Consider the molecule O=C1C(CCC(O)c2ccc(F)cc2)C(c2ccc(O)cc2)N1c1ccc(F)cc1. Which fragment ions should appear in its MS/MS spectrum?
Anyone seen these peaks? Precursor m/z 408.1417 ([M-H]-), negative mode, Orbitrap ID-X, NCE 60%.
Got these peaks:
S [> 30 %]:
119.0492, 132.0570, 175.0751
M [5–30 %]:
95.0294, 93.0337, 271.1121, 137.0397, 106.0415, 131.0491, 145.0647, 110.0402, 163.0551, 147.0803, 121.0449, 121.0649, 151.0553
